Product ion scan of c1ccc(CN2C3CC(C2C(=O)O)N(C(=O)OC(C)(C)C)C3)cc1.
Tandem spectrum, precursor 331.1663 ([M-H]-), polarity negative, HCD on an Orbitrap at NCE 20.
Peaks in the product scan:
s [>30%]: m/z 213.1023 [C13H13N2O-]; 331.1652 [C18H23N2O4-]
m [5-30%]: m/z 73.0652 [C4H9O-]
w [<5%]: m/z 258.1132
